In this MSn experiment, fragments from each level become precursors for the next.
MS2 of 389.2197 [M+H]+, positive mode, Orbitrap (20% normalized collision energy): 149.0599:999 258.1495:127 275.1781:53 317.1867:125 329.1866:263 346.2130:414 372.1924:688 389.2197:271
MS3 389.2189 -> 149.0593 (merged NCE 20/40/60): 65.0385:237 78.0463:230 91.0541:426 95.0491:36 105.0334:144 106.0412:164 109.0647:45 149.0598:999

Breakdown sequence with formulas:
C20H29N4O4+ -(C11H20N4O2)-> C9H9O2+
{"formula": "C20H28N4O4", "smiles": "COc1cc(C)ccc1C(=O)N1CCC2(NC(=O)CCNC(N)=O)CCCC12", "name": "3-(carbamoylamino)-N-[1-(2-methoxy-4-methylbenzoyl)-octahydrocyclopenta[b]pyrrol-3a-yl]propanamide"}
